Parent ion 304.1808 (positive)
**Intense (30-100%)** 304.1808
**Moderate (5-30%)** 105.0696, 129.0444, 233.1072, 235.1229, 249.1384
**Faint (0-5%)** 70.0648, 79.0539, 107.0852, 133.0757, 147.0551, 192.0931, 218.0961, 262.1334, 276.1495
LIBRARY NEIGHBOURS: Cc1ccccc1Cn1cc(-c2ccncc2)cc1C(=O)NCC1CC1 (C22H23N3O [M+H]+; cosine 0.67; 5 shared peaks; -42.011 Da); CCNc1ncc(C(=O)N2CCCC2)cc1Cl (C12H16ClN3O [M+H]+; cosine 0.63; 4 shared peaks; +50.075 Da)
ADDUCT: [M+H]+
NEUTRAL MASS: 303.1735
FORMULA: C20H21N3
FRAGMENTS: 235.1229 C16H15N2+, 233.1072 C16H13N2+, 129.0444 C8H5N2+, 107.0852 C8H11+, 105.0696 C8H9+
RDBE: 12
GROUPS: benzene ring; pyrrolidine
SMILES: Cc1ccc(-c2nnc(N3CCCC3)c3ccccc23)cc1C
INSTRUMENT: Orbitrap ID-X
COLLISION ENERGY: stepped or merged NCE 20/60
